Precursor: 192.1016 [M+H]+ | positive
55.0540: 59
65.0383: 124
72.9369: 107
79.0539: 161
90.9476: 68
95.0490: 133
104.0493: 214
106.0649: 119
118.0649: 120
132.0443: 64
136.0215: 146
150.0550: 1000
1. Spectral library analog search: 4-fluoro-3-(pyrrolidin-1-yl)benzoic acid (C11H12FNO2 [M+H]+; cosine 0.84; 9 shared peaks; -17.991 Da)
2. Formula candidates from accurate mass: C11H13NO2 (-1.6 ppm), C6H14ClN5 (+2.9 ppm)
3. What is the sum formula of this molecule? C11H13NO2
4. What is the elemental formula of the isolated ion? C11H14NO2+
5. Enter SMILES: O=C(O)c1cccc(N2CCCC2)c1
6. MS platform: Orbitrap ID-X
7. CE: NCE 60%
